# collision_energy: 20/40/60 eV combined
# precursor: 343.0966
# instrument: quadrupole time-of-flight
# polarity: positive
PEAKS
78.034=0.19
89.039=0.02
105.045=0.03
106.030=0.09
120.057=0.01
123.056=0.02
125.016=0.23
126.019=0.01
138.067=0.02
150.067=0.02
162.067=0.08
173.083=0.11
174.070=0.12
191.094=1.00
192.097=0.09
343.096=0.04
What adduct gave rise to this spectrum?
[M+H]+
Mass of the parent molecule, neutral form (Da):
342.0884
Assign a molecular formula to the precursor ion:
C17H16ClN4O2+
What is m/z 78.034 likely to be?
C5H4N+
Loss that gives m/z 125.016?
C10H10N4O2
Composition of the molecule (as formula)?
C17H15ClN4O2
Number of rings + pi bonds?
12
Report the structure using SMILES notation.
O=C(Cc1ccccc1Cl)NCCc1noc(-c2ccccn2)n1
